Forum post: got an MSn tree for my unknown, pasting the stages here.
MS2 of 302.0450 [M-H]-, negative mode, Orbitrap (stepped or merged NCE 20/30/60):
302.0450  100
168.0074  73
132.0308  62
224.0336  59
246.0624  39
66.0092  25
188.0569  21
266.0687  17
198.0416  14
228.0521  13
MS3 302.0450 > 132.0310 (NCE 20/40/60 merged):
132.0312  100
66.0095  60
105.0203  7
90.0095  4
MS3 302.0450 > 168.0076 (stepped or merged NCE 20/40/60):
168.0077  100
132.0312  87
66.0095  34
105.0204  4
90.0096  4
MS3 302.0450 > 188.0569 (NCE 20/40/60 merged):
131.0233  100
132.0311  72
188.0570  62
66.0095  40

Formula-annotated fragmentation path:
C10H10ClFN5O3- -(C5H8ClFO3)-> C5H2N5-
C10H10ClFN5O3- -(C5H7FO3)-> C5H3ClN5-
C10H10ClFN5O3- -(C2H4ClFO2)-> C8H6N5O-
1. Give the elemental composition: C10H11ClFN5O3
2. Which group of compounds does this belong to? Nucleosides, nucleotides, and analogues > Purine nucleosides > Purine 2-deoxyribonucleosides
3. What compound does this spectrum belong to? Clofarabine
4. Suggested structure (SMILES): FC1C(O)C(CO)OC1n1cnc2c(N)nc(Cl)nc21
